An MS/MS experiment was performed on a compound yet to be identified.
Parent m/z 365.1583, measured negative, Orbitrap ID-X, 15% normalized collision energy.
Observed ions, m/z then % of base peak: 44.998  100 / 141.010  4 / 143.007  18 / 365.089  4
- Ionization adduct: [M+HCOO]-
- Neutral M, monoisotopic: 320.1597
- Composition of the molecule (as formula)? C14H20N6O3
- Which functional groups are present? amide; morpholine; pyrimidine
- Proposed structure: C(C(=O)N1CC(C)OC(C)C1)n1cnc2c(nnn2CC)c1=O
